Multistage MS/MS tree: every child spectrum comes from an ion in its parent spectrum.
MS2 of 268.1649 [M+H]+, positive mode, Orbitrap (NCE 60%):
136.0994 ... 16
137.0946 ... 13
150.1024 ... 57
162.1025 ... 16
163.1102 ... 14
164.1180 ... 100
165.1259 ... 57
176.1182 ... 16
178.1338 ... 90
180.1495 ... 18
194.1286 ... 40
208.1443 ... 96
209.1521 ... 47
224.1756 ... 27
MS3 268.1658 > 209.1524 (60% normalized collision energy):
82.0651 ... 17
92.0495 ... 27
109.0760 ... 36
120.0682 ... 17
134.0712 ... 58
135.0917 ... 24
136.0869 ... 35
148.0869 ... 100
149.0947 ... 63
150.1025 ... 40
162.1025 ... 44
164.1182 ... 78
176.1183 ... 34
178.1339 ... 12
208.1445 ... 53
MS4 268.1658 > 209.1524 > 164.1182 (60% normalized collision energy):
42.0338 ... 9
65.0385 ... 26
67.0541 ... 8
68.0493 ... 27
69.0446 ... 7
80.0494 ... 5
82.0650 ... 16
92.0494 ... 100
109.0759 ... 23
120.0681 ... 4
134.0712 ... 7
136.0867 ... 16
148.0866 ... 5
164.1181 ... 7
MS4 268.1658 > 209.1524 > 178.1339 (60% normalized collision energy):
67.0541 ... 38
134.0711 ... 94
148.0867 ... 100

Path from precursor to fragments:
C13H22N3O3+ -(C2H3O2)-> C11H19N3O+ -(C2H5O)-> C9H14N3+
C13H22N3O3+ -(C2H3O2)-> C11H19N3O+ -(CH3O)-> C10H16N3+
1. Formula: C13H21N3O3
2. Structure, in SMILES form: CCN(CCO)c1cc(C(C)(C)C)nc(C(=O)O)n1
